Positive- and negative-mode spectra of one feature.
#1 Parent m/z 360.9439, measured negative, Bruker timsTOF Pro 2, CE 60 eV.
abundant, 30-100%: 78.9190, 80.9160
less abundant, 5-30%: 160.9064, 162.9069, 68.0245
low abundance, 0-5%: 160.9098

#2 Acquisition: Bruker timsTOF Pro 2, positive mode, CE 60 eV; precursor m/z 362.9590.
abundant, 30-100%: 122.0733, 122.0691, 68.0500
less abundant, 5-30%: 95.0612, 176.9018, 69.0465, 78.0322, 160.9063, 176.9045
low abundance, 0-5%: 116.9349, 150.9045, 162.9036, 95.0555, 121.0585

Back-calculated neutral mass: 361.9512 from 360.9439 as [M-H]-; 361.9517 from 362.9590 as [M+H]+.
What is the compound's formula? C10H11BrN4O2S2
Interpreted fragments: from the [M+H]+ precursor, 160.9063 C4H2BrS+; 95.0612 C5H7N2+; 68.0500 C4H6N+
Putative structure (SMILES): O=S(=O)(NC1CCCn2ncnc21)c1sccc1Br
